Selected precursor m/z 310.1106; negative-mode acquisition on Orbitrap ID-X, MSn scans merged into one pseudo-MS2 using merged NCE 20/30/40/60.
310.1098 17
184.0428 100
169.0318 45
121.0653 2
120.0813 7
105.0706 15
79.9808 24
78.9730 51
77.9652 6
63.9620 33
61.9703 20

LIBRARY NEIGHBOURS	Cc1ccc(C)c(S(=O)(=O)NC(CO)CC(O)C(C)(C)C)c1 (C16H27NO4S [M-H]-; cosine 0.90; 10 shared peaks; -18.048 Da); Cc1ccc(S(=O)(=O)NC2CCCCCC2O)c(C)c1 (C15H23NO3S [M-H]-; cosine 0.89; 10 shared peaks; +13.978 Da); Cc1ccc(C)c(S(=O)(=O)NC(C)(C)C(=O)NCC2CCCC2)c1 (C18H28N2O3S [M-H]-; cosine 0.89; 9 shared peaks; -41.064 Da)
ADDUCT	[M-H]-
CANDIDATE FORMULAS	C8H18FN7O3S (+0.9 ppm), C10H22ClN5O2S (-1.3 ppm), C11H14F5N5 (+3.0 ppm), C15H21NO4S (-4.0 ppm); 19 CHNOPSFCl formulas within 5 ppm
FORMULA	C15H21NO4S
CLASS	Benzenoids > Benzene and substituted derivatives > Benzenesulfonamides
SMILES	Cc1ccc(C)c(S(=O)(=O)NC2(C(=O)O)CCCCC2)c1
